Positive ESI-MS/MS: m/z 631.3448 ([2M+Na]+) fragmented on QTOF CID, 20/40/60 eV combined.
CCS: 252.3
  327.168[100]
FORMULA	C17H24N2O3
